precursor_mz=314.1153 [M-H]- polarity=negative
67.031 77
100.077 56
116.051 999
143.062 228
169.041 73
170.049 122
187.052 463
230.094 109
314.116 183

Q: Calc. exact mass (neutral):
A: 315.1219
Q: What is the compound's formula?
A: C16H17N3O4
Q: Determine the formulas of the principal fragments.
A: 230.094 C12H12N3O2-, 170.049 C10H6N2O-, 169.041 C10H5N2O-, 143.062 C9H7N2-, 116.051 C8H6N-, 100.077 C5H10NO-, 67.031 C3H3N2-
Q: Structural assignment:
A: O=C(O)CC1CN(C(=O)c2ccccc2-n2cccn2)CCO1
Q: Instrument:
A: Bruker timsTOF Pro 2
Q: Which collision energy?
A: 20/40/60 eV combined
Q: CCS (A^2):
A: 172.4
